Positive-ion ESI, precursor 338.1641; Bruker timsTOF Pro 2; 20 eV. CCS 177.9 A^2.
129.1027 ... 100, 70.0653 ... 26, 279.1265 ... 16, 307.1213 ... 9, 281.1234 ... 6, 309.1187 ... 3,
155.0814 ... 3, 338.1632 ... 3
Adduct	[M+H]+
Formula	C17H24ClN3O2
Fragments	307.1213 C16H20ClN2O2+; 279.1265 C15H20ClN2O+; 155.0814 C7H11N2O2+; 129.1027 C6H13N2O+; 70.0653 C4H8N+
Smiles	O=C(NCC(C)(C)c1cccc(Cl)c1)N1CCCC1C(=O)NC
Name	N1-[2-(3-chlorophenyl)-2-methylpropyl]-N2-methylpyrrolidine-1,2-dicarboxamide
